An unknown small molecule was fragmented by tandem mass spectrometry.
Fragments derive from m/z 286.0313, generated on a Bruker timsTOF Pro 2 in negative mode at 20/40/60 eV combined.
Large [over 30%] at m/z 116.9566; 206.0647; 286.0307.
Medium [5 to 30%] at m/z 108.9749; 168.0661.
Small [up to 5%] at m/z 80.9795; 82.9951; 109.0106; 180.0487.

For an [M-H]- ion, the uncharged species has mass 286.0313 + 1.0073 = 287.0386 Da.
Mass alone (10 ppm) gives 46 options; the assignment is C12H14ClNO3S, error +1.0 ppm, RDBE 6.
Taking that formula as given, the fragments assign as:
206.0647 C11H12NOS-, loss of CHClO2
168.0661 C8H10NO3-, loss of C4H3ClS
116.9566 C4H2ClS-, loss of C8H11NO3
108.9749 C5HOS-, loss of C7H12ClNO2
Putative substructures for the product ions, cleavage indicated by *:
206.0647 *c1ccsc1C(=O)N1CC(C)CCC1*
168.0661 *C(=O)N1CC(C)CCC1C(=O)O
116.9566 *c1sccc1Cl
108.9749 *C(=O)c1sccc1*
So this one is 1-(3-chlorothiophene-2-carbonyl)-5-methylpiperidine-2-carboxylic acid, C12H14ClNO3S, with SMILES C(=O)(c1sccc1Cl)N1CC(C)CCC1C(=O)O.
